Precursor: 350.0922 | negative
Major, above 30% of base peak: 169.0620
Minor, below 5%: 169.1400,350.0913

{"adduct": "[M-H]-", "candidate_formulas": "C15H10FN9O (+0.7 ppm), C16H18ClN3O4 (+2.5 ppm), C16H19Cl2N5 (-6.5 ppm), C13H22ClN3O4S (-7.1 ppm); 96 CHNOPSFCl formulas within 10 ppm", "formula": "C16H18ClN3O4", "smiles": "CCCCN1C(=O)C(=O)N(CCC(=O)Nc2ccccc2Cl)C1=O", "instrument": "Bruker timsTOF Pro 2", "collision_energy": "stepped 20/40 eV", "ccs": "174.6"}
